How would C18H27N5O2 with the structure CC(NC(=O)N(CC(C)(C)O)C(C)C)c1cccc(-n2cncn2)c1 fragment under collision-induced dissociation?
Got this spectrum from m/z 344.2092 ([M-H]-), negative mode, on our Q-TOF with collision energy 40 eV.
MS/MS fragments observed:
tall (30-100%): m/z 144.056 [C8H6N3-]; 254.129; 143.063 [C9H7N2-]; 198.058
medium (5-30%): m/z 106.050; 164.081; 186.067 [C10H8N3O-]
Collision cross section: 194.9
